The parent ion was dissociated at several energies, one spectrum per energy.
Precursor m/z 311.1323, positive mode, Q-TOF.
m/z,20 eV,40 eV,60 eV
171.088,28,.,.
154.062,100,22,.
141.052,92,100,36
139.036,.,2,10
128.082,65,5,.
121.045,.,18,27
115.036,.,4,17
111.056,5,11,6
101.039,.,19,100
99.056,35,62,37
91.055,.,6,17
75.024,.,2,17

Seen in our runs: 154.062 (C6H8N3O2+) tops the low-energy scan, 101.039 (C8H5+) tops the high-energy scan.
adduct	[M+H]+
formula	C14H16F2N4O2
smiles	Cc1noc(CCNC(=O)NC(C)c2ccc(F)c(F)c2)n1
